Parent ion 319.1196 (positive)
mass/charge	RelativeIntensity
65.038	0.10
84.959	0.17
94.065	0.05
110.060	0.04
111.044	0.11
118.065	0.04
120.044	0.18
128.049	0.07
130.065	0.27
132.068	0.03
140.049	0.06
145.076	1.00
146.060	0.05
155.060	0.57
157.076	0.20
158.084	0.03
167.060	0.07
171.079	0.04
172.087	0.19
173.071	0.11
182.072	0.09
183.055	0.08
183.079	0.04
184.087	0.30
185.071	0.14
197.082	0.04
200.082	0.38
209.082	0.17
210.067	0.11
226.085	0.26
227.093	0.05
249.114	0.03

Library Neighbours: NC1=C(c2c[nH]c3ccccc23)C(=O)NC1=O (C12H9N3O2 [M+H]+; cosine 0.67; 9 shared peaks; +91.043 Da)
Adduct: [M+H]+
Candidate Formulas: C14H23Cl2F3 (-1.8 ppm), C18H14N4O2 (+2.0 ppm), C10H24ClN2O5P (+3.7 ppm), C15H18ClF3N2 (+4.0 ppm); 33 CHNOPSFCl formulas within 5 ppm
Formula: C18H14N4O2
Class: Organoheterocyclic compounds > Pyrroles > Substituted pyrroles
Groups: phenol; aniline nitrogen; benzene ring; pyrimidine
Smiles: Nc1cccc(-c2cc3c(Oc4cccc(O)c4)ncnc3[nH]2)c1
Instrument: Orbitrap ID-X
Collision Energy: NCE 60%
